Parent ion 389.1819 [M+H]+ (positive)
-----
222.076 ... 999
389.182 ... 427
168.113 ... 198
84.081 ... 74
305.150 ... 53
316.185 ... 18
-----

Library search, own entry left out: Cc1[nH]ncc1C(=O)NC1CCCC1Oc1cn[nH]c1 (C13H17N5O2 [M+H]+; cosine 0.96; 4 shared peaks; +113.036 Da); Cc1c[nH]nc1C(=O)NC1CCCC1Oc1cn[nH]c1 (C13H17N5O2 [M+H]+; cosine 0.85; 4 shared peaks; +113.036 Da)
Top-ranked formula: C19H24N4O5
Identify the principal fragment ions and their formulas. 222.076 C11H12NO4+, 168.113 C8H14N3O+, 84.081 C5H10N+
Marker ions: 84.081 = tetrahydropyridinium (piperidine type)
In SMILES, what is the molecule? Cc1noc(C2CCCCN2C(=O)CCN2C(=O)C3C4CCC(O4)C3C2=O)n1
MS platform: Orbitrap ID-X
Which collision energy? NCE 15
